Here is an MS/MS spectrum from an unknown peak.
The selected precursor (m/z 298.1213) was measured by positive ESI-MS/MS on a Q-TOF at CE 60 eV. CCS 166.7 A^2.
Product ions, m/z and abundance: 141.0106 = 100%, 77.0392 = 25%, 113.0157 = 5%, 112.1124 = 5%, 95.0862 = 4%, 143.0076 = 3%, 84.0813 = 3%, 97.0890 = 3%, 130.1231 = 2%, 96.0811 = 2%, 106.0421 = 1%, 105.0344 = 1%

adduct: [M+H]+
formula: C15H20ClNO3
rdbe: 6
groups: amide, phenol, alcohol, benzene ring, piperidine, aryl chloride
smiles: CC1CCCN(C(=O)Cc2ccc(O)cc2Cl)C1CO
